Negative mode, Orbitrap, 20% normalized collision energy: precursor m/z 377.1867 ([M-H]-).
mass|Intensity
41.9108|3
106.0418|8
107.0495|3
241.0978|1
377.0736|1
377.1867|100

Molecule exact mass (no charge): 378.1943. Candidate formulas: C23H26N2O3 (-1.0 ppm), C15H28ClFN6O2 (-1.7 ppm), C16H32ClN4O2P (-3.1 ppm), C20H27FN2O4 (-4.0 ppm), C17H31ClN2O5 (+4.8 ppm); 31 CHNOPSFCl formulas within 5 ppm. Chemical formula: C23H26N2O3.
